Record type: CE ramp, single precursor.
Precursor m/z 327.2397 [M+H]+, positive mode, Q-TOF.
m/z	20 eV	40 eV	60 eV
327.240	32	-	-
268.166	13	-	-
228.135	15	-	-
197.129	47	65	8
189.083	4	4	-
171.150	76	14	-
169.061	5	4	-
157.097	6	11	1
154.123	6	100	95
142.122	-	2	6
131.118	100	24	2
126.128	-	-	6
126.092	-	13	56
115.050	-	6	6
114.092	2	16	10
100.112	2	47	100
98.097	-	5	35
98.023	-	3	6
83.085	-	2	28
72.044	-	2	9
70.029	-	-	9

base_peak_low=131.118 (C6H15N2O+); base_peak_high=100.112 (C6H14N+)
Question: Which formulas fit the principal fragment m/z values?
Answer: 268.166 C13H22N3O3+, 228.135 C10H18N3O3+, 197.129 C10H17N2O2+, 171.150 C9H19N2O+, 157.097 C7H13N2O2+, 154.123 C9H16NO+, 131.118 C6H15N2O+, 126.092 C7H12NO+
Question: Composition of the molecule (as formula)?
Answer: C16H30N4O3
Question: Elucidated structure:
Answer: CC(C)NC(=O)CCNC(=O)NCCC(=O)N1CCCCCC1
Question: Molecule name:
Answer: 3-({[3-(azepan-1-yl)-3-oxopropyl]carbamoyl}amino)-N-(propan-2-yl)propanamide
